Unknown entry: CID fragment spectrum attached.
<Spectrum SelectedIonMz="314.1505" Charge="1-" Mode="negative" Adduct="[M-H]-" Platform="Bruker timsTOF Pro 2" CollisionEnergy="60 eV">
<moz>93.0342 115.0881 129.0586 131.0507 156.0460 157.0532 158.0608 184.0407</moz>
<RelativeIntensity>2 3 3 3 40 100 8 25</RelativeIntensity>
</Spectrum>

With [M-H]- as the ion type, we get M = 314.1505 + 1.0073 = 315.1578.
Of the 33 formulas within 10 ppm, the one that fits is C17H21N3O3 (-1.6 ppm, RDBE 9).
My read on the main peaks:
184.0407 C11H6NO2-, loss of C6H14N2O
158.0608 C10H8NO-, loss of C7H12N2O2
157.0532 C10H7NO-, loss of C7H13N2O2
156.0460 C10H6NO-, loss of C7H14N2O2
129.0586 C9H7N-, loss of C8H13N2O3
Observed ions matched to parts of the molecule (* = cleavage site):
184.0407 *Oc1ccccc1-c1c[nH]cc1C(*)=O
158.0608 *Oc1ccccc1-c1c[nH]cc1*
157.0532 *Oc1ccccc1-c1c[nH]cc1*
156.0460 *Oc1ccccc1-c1c[nH]cc1*
These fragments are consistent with N-ethyl-2-{[4-(2-methoxyphenyl)-1H-pyrrol-3-yl]formamido}propanamide, C17H21N3O3 (CCNC(=O)C(C)NC(=O)c1c[nH]cc1-c1ccccc1OC).
